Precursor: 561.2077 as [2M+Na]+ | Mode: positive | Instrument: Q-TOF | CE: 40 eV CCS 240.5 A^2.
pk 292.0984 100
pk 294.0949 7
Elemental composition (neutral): C13H19NO3S
